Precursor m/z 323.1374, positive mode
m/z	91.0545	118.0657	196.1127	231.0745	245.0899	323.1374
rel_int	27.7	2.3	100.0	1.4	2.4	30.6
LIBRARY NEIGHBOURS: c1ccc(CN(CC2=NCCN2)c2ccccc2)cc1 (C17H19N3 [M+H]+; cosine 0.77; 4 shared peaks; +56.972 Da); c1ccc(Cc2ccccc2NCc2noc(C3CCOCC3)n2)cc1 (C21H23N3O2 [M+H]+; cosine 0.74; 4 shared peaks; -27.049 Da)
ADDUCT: [M+H]+
NEUTRAL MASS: 322.1293
CANDIDATE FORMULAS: C8H20F2N4O7 (+0.4 ppm), C17H17F3N2O (+2.6 ppm), C17H20F2N2S (-4.4 ppm); 46 CHNOPSFCl formulas within 10 ppm
FORMULA: C17H17F3N2O
FRAGMENTS: 91.0545 C7H7+
NAME: 2-[(2-benzylphenyl)amino]-N-(2,2,2-trifluoroethyl)acetamide
SMILES: O=C(CNc1ccccc1Cc1ccccc1)NCC(F)(F)F
INSTRUMENT: Bruker timsTOF Pro 2
COLLISION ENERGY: 20 eV
CCS: 171.3
